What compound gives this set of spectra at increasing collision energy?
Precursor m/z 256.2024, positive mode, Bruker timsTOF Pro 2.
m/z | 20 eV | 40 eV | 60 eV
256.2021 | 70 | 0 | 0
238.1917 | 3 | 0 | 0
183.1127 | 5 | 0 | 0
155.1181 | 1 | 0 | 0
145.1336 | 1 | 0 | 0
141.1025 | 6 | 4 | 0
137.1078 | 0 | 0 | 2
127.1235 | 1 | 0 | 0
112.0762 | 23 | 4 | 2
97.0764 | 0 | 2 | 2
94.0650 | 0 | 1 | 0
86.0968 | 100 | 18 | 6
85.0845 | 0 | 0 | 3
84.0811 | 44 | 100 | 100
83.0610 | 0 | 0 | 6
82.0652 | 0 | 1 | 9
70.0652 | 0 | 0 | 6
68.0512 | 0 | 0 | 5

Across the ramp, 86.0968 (C5H12N+) is the base peak at the low end and 84.0811 (C5H10N+) at the high end.
{"adduct": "[M+H]+", "fragments": "112.0762 C6H10NO+; 86.0968 C5H12N+; 84.0811 C5H10N+", "formula": "C13H25N3O2", "smiles": "CC(O)CN1CCN(C(=O)CN(C)C2CC2)CC1"}
